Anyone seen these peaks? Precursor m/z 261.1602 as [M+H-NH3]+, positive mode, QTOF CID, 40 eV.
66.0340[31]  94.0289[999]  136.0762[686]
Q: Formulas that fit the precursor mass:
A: C15H23N3O2 (+1.6 ppm), C12H24FN3O3 (-2.5 ppm), C10H24ClN7 (+4.7 ppm); 7 CHNOPSFCl formulas within 10 ppm
Q: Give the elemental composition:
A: C15H23N3O2
Q: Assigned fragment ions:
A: 136.0762 C8H10NO+, 94.0289 C5H4NO+, 66.0340 C4H4N+
Q: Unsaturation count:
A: 6
Q: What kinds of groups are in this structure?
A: amide
Q: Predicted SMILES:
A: CC(C)n1cccc1C(=O)N(C)C1(C(N)=O)CCCC1
